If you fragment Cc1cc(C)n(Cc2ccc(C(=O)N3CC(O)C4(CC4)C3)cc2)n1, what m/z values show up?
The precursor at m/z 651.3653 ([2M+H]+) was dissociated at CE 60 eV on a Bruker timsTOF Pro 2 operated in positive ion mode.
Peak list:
STRONG, above 30% of base peak at m/z 230.119.
MEDIUM, 5-30% at m/z 91.054, 112.076, 202.123, 212.106, 213.104, 326.187.
WEAK, below 5% at m/z 118.042, 203.121, 231.112.
CCS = 259.5
